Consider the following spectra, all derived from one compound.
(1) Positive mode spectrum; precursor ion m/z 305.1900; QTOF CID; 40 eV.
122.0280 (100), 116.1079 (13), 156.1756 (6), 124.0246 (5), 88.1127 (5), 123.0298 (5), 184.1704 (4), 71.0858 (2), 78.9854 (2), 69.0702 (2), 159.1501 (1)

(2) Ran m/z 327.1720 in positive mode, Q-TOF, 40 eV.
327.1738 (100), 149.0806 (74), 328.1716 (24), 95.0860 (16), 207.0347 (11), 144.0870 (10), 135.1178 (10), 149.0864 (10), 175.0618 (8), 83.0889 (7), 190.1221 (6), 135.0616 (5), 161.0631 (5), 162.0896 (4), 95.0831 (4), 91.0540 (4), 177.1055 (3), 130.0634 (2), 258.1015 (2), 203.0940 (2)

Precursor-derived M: 304.1827 from 305.1900 as [M+H]+, 304.1828 from 327.1720 as [M+Na]+.
- What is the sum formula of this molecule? C14H28N2O3S
- Assign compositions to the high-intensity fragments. from the [M+Na]+ precursor, 190.1221 C12H16NO+; 162.0896 C8H13NNaO+; 149.0806 C7H12NNaO+; 135.1178 C10H15+; 95.0860 C7H11+
- SMILES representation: CC(C)CCN(C(=O)CN(C)S(C)(=O)=O)C1CCCC1
